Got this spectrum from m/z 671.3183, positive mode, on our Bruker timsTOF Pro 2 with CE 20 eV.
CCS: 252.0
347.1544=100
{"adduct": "[2M+Na]+", "formula": "C17H22F2N2O2"}
